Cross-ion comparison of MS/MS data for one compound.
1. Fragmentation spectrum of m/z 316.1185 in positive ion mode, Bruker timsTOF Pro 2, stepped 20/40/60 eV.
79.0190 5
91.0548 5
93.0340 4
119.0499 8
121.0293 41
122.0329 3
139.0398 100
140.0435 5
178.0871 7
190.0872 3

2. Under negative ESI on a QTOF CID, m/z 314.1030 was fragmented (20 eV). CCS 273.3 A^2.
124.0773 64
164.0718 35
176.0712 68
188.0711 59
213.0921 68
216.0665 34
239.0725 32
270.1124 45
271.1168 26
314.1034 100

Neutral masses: 315.1112 from 316.1185 as [M+H]+; 315.1103 from 314.1030 as [M-H]-.
Question: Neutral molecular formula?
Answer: C17H17NO5
Question: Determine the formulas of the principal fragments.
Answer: from the [M+H]+ precursor, 178.0871 C10H12NO2+, 139.0398 C7H7O3+, 121.0293 C7H5O2+, 119.0499 C8H7O+, 79.0190 C5H3O+
Question: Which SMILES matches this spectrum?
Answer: Cc1oc(CN(C)C(=O)C2Cc3ccccc3O2)cc1C(=O)O
